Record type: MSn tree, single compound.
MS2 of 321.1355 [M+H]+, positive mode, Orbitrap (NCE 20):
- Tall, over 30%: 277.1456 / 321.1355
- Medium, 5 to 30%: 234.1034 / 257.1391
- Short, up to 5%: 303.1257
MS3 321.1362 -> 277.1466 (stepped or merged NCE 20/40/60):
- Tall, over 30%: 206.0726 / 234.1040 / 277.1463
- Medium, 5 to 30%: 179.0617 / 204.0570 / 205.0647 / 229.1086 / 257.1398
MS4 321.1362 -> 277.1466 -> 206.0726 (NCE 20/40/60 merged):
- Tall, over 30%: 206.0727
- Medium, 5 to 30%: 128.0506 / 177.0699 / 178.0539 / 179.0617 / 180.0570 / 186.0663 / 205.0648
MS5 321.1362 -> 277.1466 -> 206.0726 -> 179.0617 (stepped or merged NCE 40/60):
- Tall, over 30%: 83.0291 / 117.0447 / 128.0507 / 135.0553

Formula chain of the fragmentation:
C15H18FN4O3+ -(CO2)-> C14H18FN4O+ -(C4H9N)-> C10H9FN3O+ -(CHN)-> C9H8FN2O+
Q: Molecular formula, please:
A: C15H17FN4O3
Q: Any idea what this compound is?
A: enoxacin
Q: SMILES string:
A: CCn1cc(C(=O)O)c(=O)c2cc(F)c(N3CCNCC3)nc21
